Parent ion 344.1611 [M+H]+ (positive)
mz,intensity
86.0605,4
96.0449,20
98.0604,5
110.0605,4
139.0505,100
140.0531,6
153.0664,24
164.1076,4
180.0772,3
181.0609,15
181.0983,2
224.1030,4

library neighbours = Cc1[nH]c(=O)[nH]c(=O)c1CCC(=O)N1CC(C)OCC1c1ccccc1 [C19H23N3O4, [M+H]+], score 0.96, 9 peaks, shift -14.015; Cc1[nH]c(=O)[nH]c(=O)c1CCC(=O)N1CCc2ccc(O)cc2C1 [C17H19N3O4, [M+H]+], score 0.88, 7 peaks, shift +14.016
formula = C18H21N3O4
precursor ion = C18H22N3O4+
rdbe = 10
smiles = Cc1[nH]c(=O)[nH]c(=O)c1CCC(=O)N1CCOCC1c1ccccc1
instrument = Bruker timsTOF Pro 2
collision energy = 40 eV
ccs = 183.2
